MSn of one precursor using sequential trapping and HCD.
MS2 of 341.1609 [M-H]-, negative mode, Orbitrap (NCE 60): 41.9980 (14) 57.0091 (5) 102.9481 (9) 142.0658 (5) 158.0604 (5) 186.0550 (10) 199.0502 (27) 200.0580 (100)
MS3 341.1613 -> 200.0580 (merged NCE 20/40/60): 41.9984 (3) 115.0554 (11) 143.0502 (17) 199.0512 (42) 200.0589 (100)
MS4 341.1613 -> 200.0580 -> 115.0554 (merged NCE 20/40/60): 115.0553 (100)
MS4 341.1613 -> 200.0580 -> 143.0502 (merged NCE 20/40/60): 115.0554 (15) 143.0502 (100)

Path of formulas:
C18H21N4O3- -(C7H13N2O)-> C11H8N2O2- -(CHN2O)-> C10H7O-
FORMULA	C18H22N4O3
NAME	N-cyclohexyl-2-[(5-methyl-3-phenylisoxazol-4-yl)carbonyl]hydrazinecarboxamide
SMILES	c1cccc(-c2noc(C)c2C(=O)NNC(=O)NC2CCCCC2)c1
